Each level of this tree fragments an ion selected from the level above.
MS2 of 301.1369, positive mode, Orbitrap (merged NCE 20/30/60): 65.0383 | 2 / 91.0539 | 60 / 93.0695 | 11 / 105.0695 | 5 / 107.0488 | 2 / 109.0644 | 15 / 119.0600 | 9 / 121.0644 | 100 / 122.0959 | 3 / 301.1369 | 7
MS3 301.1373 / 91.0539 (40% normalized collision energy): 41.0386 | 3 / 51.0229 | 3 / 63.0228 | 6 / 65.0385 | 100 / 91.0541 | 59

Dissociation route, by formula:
C17H21N2OS+, minus C10H14N2OS gives C7H7+
- PRECURSOR_TYPE: [M+H]+
- Assigned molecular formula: C17H20N2OS
- What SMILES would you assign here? c1cccc(CCNC(=S)NCc2ccccc2OC)c1
